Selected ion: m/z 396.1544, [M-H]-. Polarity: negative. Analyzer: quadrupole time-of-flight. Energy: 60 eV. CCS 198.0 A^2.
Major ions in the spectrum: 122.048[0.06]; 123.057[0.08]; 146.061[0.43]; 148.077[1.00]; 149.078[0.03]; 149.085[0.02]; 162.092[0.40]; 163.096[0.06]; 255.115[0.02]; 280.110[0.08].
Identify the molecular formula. C19H22F3N3O3
Molecular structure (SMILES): Cc1cc(CN(C)C(=O)c2nc(C)c(C)[nH]c2=O)cc(C)c1OCC(F)(F)F
